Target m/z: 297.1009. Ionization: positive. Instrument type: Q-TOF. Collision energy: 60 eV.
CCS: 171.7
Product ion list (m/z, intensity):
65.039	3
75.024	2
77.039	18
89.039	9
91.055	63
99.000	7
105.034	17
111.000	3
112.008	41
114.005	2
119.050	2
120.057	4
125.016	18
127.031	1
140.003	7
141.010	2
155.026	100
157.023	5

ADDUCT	[M+H]+
FORMULA	C14H17ClN2O3
GROUPS	methoxy, tertiary amine, carbamate, benzene ring, aryl chloride
SMILES	COc1ccc(CN2CC3(C2)CN(C)C(=O)O3)c(Cl)c1
